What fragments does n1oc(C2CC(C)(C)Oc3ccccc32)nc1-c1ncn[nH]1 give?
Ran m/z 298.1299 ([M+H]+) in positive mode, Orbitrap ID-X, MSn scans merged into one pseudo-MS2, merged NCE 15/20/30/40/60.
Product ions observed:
# Intense
161.0961 [C11H13O+]	298.1300 [C15H16N5O2+]
# Moderate
65.0385 [C5H5+]	91.0541 [C7H7+]	92.0494	95.0351	95.0490 [C6H7O+]	105.0334 [C7H5O+]	105.0697 [C8H9+]	107.0490 [C7H7O+]	110.0461 [C3H4N5+]	119.0491 [C8H7O+]	133.0284	133.0648 [C9H9O+]	146.0726 [C10H10O+]	148.0393	242.0673 [C11H8N5O2+]
# Faint
132.0569 [C9H8O+]	133.1012 [C10H13+]	214.0725 [C10H8N5O+]
